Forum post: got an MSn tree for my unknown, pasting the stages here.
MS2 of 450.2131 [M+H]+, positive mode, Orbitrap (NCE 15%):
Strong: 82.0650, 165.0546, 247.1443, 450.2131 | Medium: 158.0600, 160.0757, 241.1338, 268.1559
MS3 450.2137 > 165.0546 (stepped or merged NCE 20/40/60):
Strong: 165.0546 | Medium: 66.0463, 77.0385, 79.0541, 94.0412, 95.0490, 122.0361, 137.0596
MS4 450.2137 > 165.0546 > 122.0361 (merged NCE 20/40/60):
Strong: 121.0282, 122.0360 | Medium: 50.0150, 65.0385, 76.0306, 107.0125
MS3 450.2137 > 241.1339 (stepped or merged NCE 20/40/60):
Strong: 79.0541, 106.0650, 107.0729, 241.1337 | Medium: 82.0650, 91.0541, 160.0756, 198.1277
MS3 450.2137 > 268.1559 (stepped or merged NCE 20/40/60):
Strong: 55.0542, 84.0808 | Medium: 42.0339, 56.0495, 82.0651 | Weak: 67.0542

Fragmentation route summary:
C24H28N5O4+ -(C15H19N5O)-> C9H9O3+ -(C2H3O)-> C7H6O2+
C24H28N5O4+ -(C9H10O4)-> C15H18N5+
Formula	C24H27N5O4
Smiles	COc1ccc(C(=O)NC2CCN(C(=O)c3cn(-c4ccccc4C)nn3)CC2)cc1OC
